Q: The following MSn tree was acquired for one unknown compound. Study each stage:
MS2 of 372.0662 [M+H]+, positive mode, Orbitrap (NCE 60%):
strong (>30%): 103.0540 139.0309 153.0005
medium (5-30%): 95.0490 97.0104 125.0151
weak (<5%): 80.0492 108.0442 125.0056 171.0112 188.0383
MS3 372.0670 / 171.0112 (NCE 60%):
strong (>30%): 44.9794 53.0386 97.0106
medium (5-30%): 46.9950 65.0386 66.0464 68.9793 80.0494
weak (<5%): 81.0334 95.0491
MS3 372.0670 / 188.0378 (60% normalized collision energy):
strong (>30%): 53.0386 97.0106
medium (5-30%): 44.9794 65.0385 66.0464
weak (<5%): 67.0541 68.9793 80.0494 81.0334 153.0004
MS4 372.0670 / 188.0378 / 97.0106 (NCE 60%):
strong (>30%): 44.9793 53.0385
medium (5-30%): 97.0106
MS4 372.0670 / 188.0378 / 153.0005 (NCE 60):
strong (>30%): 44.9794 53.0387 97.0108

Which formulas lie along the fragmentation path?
C16H19ClNO5S+, minus C9H12ClNO2 gives C7H7O3S+
C16H19ClNO5S+, minus C9H9ClO2 gives C7H10NO3S+, minus C2H5NO3 gives C5H5S+
C16H19ClNO5S+, minus C9H9ClO2 gives C7H10NO3S+, minus H5NO gives C7H5O2S+
Q: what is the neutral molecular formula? C16H18ClNO5S. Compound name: 2-[3-(2-chlorophenyl)propanoyl]-5,5-dioxo-5lambda6-thia-2-azaspiro[3.4]octane-8-carboxylic acid. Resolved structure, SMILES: S1(=O)(=O)CCC(C(=O)O)C12CN(C(=O)CCc1ccccc1Cl)C2.
